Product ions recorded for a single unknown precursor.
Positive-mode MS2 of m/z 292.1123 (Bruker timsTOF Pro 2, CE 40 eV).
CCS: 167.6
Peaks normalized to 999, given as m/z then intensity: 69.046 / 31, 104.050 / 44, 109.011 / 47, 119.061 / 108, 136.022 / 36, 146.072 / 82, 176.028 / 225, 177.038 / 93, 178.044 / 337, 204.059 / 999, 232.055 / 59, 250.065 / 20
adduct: [M+H]+
formula: C14H17N3O2S
smiles: CCCOC(=O)C(C)Sc1ncn(-c2ccccc2)n1
